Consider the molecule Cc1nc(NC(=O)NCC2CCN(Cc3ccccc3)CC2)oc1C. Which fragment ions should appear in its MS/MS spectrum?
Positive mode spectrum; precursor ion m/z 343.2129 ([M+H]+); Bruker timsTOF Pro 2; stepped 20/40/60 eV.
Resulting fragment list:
**INTENSE, > 30 %** 91.054 [C7H7+] 231.150 [C14H19N2O+]
**MODERATE, 5–30 %** 105.034 113.071 [C5H9N2O+] 230.082
**FAINT, ≤ 5 %** 202.050 205.170 [C13H21N2+] 343.213 [C19H27N4O2+]
